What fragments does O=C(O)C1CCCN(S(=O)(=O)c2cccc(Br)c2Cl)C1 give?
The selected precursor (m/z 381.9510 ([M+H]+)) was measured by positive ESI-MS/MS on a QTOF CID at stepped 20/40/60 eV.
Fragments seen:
109.994 -> I=14
188.911 -> I=20 <C6H3BrCl+>
189.916 -> I=14
218.912 -> I=12 <C6H4BrO2S+>
335.946 -> I=100 <C11H12BrClNO2S+>
363.939 -> I=15 <C12H12BrClNO3S+>
CCS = 164.3
